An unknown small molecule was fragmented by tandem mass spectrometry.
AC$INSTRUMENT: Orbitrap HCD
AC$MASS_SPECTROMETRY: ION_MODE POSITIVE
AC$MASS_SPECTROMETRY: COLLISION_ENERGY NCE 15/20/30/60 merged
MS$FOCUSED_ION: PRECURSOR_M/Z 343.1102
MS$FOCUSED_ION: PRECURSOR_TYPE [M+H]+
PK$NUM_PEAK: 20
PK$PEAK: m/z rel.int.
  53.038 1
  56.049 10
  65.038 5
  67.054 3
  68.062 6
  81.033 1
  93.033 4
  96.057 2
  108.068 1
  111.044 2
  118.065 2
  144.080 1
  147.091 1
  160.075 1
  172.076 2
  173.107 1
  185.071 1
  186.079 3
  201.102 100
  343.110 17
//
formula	C18H18N2O3S
smiles	Cc1c(CS(=O)(=O)c2ccccc2)c(=O)n(-c2ccccc2)n1C
name	1,5-dimethyl-2-phenyl-4-[(phenylsulfonyl)methyl]-1,2-dihydro-3H-pyrazol-3-one
